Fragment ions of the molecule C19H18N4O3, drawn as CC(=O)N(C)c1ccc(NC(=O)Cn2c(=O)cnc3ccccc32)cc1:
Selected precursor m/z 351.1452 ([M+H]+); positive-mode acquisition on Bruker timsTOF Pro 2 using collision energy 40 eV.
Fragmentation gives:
large (30-100%): m/z 131.061 [C8H7N2+], 159.056 [C9H7N2O+]
medium (5-30%): m/z 165.103 [C9H13N2O+], 187.051 [C10H7N2O2+]
small (0-5%): m/z 104.050 [C7H6N+]
Collision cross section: 193.9
